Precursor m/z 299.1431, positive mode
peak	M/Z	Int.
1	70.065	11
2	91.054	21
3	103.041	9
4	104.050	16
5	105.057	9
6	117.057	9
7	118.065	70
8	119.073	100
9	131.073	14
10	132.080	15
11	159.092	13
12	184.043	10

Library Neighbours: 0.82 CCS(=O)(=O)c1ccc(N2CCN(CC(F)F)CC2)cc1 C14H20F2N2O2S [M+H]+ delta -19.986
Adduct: [M+H]+
Formula: C14H22N2O3S
Fragments: 132.080 C9H10N+, 131.073 C9H9N+, 119.073 C8H9N+, 118.065 C8H8N+, 104.050 C7H6N+
Groups: sulfone, alcohol, tertiary amine, aniline nitrogen, benzene ring, piperazine
Name: 2-{4-[4-(ethanesulfonyl)phenyl]piperazin-1-yl}ethan-1-ol
Smiles: CCS(=O)(=O)c1ccc(N2CCN(CCO)CC2)cc1
Instrument: Bruker timsTOF Pro 2
Collision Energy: 60 eV
Ccs: 180.0
